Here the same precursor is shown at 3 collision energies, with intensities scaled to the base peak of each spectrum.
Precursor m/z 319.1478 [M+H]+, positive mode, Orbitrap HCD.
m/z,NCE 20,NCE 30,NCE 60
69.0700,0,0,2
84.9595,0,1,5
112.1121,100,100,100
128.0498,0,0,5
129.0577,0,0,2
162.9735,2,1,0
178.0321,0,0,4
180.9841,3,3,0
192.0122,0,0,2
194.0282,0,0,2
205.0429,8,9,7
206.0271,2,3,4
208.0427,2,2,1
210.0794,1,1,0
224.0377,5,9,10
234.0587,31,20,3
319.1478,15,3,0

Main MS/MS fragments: 234.0587 C12H12NO2S+, 112.1121 C7H14N+. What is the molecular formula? C17H22N2O2S. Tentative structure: CC(CS(=O)(=O)c1cccc2cccnc12)N1CCCCC1.
